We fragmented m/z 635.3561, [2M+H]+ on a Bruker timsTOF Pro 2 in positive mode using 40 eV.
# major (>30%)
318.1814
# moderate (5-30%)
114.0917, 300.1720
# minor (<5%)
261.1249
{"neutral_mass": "317.1739", "formula": "C17H23N3O3", "precursor_ion": "C34H47N6O6+", "smiles": "O=C(CN1CCCC(O)C1)Nc1cccc(C(=O)NC2CC2)c1"}
